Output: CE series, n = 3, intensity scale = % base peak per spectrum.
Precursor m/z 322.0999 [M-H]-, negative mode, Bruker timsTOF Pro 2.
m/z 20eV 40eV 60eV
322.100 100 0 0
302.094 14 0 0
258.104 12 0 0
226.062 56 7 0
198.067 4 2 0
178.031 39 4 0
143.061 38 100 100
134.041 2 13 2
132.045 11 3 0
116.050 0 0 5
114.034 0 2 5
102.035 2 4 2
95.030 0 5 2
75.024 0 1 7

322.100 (C18H13FN3O2-) rules the low-energy spectrum, and 143.061 (C9H7N2-) rules the high-energy one.
- Interpreted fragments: 302.094 C18H12N3O2-; 258.104 C17H12N3-; 226.062 C12H8N3O2-; 178.031 C9H5FNO2-; 143.061 C9H7N2-; 134.041 C8H5FN-; 132.045 C8H6NO-
- Formula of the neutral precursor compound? C18H14FN3O2
- Compound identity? 2-[(2-fluorophenyl)formamido]-N-(quinolin-6-yl)acetamide
- Structure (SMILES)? O=C(CNC(=O)c1ccccc1F)Nc1ccc2ncccc2c1
